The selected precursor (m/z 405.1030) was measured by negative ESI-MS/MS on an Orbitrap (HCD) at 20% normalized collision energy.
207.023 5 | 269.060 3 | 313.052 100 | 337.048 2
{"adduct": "[M-H]-", "formula": "C21H18N4O3S", "smiles": "O=S(=O)(Nc1ccc(OCc2ccncc2)cc1)c1cnn(-c2ccccc2)c1"}
